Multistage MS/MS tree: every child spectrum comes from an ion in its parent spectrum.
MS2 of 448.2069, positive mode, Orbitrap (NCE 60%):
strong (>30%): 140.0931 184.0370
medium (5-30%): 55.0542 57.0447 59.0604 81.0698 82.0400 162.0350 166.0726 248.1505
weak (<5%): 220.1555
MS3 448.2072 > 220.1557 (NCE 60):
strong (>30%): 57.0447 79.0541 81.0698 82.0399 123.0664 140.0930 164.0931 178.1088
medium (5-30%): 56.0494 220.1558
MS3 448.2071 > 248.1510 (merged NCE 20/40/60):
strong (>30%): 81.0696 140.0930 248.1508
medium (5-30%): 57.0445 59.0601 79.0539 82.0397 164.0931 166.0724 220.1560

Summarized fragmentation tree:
C21H25F3N7O+ -(C10H7F3N2O)-> C11H18N5+
C21H25F3N7O+ -(C9H7F3N2)-> C12H18N5O+
adduct	[M+H]+
formula	C21H24F3N7O
smiles	CNc1nc(C)nc(NC2CCCC(C(=O)NCc3ccc(C#N)cc3C(F)(F)F)C2)n1
